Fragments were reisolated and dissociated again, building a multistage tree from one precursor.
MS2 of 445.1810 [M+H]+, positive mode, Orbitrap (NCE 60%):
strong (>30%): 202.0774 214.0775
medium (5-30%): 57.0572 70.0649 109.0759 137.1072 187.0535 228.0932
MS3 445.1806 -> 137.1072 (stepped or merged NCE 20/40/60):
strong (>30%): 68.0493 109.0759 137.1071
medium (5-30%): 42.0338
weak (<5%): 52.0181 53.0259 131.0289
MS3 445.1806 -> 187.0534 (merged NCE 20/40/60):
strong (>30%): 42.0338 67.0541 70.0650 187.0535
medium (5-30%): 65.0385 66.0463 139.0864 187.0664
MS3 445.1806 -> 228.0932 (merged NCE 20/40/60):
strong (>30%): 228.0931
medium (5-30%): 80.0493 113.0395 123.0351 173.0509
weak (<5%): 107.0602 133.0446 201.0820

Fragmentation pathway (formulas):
C21H26FN6O2S+ -(C14H15FN4)-> C7H11N2O2S+
C21H26FN6O2S+ -(C8H15N3O2S)-> C13H11FN3+
Which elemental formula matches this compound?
C21H25FN6O2S
Propose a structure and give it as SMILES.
CCn1nc(C)c(S(=O)(=O)N(C)C2CN(c3ccc(-c4ccc(F)cc4)nn3)C2)c1C
